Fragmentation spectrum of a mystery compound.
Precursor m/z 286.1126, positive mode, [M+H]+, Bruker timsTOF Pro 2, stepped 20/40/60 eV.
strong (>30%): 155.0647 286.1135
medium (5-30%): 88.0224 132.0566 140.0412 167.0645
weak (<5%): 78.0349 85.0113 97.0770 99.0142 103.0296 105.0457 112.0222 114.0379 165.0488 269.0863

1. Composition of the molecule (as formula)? C14H15N5S
2. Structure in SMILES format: CN(C)c1nc2c(s1)CN(c1ncccc1C#N)CC2
